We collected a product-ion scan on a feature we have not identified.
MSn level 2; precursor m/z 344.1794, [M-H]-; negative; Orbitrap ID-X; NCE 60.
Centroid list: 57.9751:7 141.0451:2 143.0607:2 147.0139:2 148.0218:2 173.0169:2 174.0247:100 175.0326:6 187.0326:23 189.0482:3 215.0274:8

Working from [M-H]-: M = 344.1794 + 1.0073 = 345.1867 Da.
Against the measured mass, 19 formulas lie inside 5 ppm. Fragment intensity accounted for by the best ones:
C18H29ClFNO2 -1.2 ppm, 91%
C11H23N9O4 -1.8 ppm, 93%
C10H27N5O8 +2.1 ppm, 80%
C19H27N3OS -2.3 ppm, 100%
C13H26F3N3O4 -2.5 ppm, 93%
The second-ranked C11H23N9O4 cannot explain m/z 57.9751, whereas C19H27N3OS assigns it as CNS-.
Since C19H27N3OS explains more fragment intensity than any rival, it was chosen (-2.3 ppm, RDBE 8).
What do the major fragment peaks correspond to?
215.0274 C11H7N2OS-, loss of C8H19N
189.0482 C10H9N2S-, loss of C9H17NO
187.0326 C10H7N2S-, loss of C9H19NO
175.0326 C9H7N2S-, loss of C10H19NO
174.0247 C9H6N2S-, loss of C10H20NO
57.9751 CNS-, loss of C18H26N2O
Taken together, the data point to 2-[(5-phenyl-1H-imidazol-2-yl)sulfanyl]-N-(2,4,4-trimethylpentan-2-yl)acetamide (C19H27N3OS; CC(C)(C)CC(C)(C)NC(=O)CSc1ncc(-c2ccccc2)[nH]1).
